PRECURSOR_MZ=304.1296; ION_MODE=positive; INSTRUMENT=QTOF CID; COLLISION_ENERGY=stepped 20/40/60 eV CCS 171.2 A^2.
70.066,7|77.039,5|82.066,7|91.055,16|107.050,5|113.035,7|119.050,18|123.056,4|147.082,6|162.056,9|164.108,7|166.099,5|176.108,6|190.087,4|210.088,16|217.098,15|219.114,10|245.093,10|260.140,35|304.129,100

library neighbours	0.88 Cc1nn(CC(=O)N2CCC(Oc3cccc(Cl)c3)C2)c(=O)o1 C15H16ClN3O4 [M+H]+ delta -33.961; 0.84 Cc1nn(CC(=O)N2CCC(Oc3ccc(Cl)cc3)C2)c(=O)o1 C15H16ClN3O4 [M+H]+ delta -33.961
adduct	[M+H]+
neutral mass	303.1219
candidate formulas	C7H19ClFN7O3 (+0.4 ppm), C15H17N3O4 (+1.4 ppm), C10H20F3N3O2S (-1.7 ppm), C14H22ClNO4 (-4.7 ppm), C8H22FN5O2S2 (+8.0 ppm); 37 CHNOPSFCl formulas within 10 ppm
formula	C15H17N3O4
fragments	260.140 C14H18N3O2+; 210.088 C9H12N3O3+; 119.050 C8H7O+
smiles	C1(Oc2ccccc2)CCN(C(=O)Cn2nc(C)oc2=O)C1
